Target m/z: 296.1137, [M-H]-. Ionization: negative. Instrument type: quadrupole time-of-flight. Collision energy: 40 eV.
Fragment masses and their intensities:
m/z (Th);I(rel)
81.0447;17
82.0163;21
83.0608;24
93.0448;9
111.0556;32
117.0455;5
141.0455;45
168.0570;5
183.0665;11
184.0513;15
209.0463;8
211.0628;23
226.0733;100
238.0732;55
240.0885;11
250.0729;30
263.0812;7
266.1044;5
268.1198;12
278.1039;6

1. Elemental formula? C15H15N5O2
2. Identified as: 6-{[1-(hydroxymethyl)cyclopropyl]amino}-1-phenyl-1H,4H,5H-pyrazolo[3,4-d]pyrimidin-4-one
3. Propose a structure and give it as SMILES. C1CC1(CO)Nc1nc2c(cnn2-c2ccccc2)c(=O)[nH]1
